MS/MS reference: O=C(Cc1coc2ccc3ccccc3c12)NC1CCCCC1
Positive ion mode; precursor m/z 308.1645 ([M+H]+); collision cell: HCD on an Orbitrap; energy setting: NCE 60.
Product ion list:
(55.0542 62)|(83.0854 28)|(153.0698 42)|(155.0854 50)|(165.0699 11)|
(181.0648 100)|(182.0713 69)|(183.0803 9)|(237.1135 6)|(267.0823 11)
